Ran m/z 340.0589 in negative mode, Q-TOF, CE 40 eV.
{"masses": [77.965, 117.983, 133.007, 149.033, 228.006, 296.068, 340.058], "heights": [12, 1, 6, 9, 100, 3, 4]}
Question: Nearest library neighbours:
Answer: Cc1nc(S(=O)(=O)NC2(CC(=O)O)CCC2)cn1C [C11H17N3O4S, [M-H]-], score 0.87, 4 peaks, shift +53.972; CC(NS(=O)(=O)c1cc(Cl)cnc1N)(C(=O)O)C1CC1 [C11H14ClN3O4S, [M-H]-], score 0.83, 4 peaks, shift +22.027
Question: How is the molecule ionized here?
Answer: [M-H]-
Question: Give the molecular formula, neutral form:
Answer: C11H14F3N3O4S
Question: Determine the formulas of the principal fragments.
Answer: 228.006 C5H5F3N3O2S-, 149.033 C5H4F3N2-, 77.965 NO2S-
Question: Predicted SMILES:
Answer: Cn1cc(S(=O)(=O)NC2CCC(C(=O)O)C2)c(C(F)(F)F)n1
Question: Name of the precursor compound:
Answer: rac-(1R,3S)-3-[1-methyl-3-(trifluoromethyl)-1H-pyrazole-4-sulfonamido]cyclopentane-1-carboxylic acid
